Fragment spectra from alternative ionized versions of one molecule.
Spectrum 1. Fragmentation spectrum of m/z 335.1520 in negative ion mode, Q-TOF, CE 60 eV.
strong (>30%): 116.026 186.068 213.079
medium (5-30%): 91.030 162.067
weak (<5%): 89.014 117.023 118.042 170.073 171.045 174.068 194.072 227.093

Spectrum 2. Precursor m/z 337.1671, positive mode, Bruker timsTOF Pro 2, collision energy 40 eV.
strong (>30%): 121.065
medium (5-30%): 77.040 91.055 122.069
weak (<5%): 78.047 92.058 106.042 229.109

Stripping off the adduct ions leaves 336.1593 from 335.1520 as [M-H]-, 336.1598 from 337.1671 as [M+H]+.
- So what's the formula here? C19H20N4O2
- MS2 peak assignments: from the [M-H]- precursor, 213.079 C11H9N4O-; 186.068 C10H8N3O-; 91.030 C5H3N2-; 89.014 C5HN2-
- What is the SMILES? COc1cccc(CNc2ccc(-c3nc(C)c(C)c(=O)[nH]3)cn2)c1
